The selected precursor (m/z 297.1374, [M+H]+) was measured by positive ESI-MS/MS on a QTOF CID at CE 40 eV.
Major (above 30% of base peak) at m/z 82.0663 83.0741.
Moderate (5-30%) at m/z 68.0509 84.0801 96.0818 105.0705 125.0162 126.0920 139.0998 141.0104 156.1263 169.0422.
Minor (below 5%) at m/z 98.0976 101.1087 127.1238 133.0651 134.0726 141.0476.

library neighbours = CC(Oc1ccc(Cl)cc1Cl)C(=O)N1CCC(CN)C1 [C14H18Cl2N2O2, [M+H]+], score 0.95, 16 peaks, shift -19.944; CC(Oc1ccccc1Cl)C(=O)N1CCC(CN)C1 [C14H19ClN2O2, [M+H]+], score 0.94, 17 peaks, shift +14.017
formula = C15H21ClN2O2
groups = amide, primary amine, benzene ring, pyrrolidine, aryl chloride
smiles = c1c(Cl)ccc(OC(C)C(=O)N2CCC(CN)C2)c1C
